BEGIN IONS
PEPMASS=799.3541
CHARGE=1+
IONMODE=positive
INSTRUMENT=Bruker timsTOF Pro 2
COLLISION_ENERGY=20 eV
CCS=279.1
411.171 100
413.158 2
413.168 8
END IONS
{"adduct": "[2M+Na]+", "formula": "C21H28N2O3S"}
